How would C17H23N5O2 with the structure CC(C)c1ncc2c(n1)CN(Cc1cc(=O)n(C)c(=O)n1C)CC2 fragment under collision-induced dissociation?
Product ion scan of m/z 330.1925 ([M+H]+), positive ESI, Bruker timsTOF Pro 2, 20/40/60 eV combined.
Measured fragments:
MZ, Abundance, Annotation
80.050, 6, 
107.061, 14, C6H7N2+
134.074, 4, 
149.108, 2, C9H13N2+
160.087, 7, C9H10N3+
161.096, 8, 
162.104, 2, C9H12N3+
175.111, 5, 
176.119, 100, C10H14N3+
190.134, 6, C11H16N3+
330.193, 7, C17H24N5O2+
